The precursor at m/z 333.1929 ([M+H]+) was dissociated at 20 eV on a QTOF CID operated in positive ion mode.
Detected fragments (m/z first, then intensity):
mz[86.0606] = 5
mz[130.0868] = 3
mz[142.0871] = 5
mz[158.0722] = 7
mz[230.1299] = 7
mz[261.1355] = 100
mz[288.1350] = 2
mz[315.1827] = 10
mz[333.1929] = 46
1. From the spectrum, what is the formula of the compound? C17H24N4O3
2. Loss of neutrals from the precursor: H2O (water) to 315.1827
3. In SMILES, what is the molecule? CN(C)C(=O)COCC1CN(c2ncccc2C#N)CC(C)(C)O1
